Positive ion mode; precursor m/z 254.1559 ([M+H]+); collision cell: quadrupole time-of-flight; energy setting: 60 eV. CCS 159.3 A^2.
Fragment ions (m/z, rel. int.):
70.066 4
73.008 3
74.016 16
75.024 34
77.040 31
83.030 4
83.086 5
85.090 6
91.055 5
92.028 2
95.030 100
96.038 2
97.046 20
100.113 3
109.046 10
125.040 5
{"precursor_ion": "C14H21FNO2+", "fragments": "125.040 C7H6FO+; 109.046 C7H6F+; 97.046 C6H6F+; 95.030 C6H4F+; 85.090 C5H11N+", "formula": "C14H20FNO2", "groups": "amide, benzene ring, aryl fluoride", "smiles": "CC(=O)NC(COc1ccccc1F)C(C)(C)C"}
